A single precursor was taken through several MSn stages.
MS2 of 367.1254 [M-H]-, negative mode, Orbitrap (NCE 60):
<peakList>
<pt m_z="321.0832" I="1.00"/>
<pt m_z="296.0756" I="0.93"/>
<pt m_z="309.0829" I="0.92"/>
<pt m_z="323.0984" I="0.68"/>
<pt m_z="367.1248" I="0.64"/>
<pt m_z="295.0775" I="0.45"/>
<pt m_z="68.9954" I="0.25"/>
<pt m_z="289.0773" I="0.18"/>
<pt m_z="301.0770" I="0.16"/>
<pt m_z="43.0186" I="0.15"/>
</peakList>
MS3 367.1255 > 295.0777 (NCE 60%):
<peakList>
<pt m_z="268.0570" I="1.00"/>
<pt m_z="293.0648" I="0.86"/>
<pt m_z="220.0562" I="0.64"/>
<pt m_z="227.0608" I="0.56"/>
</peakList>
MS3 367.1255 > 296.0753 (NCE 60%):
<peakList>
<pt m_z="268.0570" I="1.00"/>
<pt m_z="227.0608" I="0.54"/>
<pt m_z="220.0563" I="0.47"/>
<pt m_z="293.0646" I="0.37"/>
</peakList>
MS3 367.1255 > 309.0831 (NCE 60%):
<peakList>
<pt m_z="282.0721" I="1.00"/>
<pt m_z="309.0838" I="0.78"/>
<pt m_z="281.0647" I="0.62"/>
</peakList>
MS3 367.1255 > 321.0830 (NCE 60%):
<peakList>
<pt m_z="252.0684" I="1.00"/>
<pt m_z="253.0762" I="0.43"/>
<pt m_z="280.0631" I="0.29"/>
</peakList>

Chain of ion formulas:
C21H17F2N2O2- -(CH8FO2)-> C20H9FN2-
C21H17F2N2O2- -(C2H6O)-> C19H11F2N2O-
- what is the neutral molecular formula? C21H18F2N2O2
- Structure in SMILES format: c1(O)c(F)cc(-c2cnccc2-c2ccc(N3CCOCC3)cc2)cc1F
